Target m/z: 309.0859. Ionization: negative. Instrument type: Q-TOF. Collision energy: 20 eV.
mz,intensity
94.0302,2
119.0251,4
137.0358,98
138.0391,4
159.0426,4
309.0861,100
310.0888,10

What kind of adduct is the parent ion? [M-H]-. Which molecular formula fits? C15H13F3N2O2. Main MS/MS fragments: 159.0426 C8H6F3-, 137.0358 C6H5N2O2-, 119.0251 C6H3N2O-. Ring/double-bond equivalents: 9. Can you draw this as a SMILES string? O=C(NCCc1ccc(C(F)(F)F)cc1)c1cccnc1O. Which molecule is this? 2-hydroxy-N-{2-[4-(trifluoromethyl)phenyl]ethyl}pyridine-3-carboxamide.
